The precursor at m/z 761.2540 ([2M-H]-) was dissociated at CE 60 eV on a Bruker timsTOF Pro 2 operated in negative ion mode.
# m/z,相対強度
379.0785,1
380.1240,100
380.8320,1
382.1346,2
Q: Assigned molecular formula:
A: C18H18F3N3O3
Q: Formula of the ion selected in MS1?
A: C36H35F6N6O6-
